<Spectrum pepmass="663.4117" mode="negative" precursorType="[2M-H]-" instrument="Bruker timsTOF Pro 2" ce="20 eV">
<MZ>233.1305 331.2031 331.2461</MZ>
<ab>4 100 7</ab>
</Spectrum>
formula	C19H28N2O3
precursor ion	C38H55N4O6-
fragments	331.2031 C19H27N2O3-, 233.1305 C13H17N2O2-
smiles	O=C(CC1(O)CCCCC1)N1CCN(Cc2cccc(O)c2)CC1
